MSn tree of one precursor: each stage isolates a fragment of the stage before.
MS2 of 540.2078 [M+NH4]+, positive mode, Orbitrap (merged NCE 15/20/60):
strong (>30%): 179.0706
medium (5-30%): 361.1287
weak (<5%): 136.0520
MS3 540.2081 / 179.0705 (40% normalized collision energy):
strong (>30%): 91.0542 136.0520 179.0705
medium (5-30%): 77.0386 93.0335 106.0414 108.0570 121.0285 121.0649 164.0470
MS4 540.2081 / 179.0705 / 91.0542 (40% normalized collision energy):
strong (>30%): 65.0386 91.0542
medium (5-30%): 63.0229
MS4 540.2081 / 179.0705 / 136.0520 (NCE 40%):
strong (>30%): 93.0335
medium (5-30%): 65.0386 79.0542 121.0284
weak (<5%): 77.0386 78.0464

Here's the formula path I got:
C25H34NO12+, minus C15H23NO9 gives C10H11O3+, minus C3H4O3 gives C7H7+
C25H34NO12+, minus C15H23NO9 gives C10H11O3+, minus C2H3O gives C8H8O2+
Based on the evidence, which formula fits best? C25H30O12. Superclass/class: Phenylpropanoids and polyketides / Tannins. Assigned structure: C(=O)(OC)c1c(C)cc(OC(=O)c2c(C)cc(OC)cc2OC)cc1OC1OC(CO)C(O)C(O)C1O.
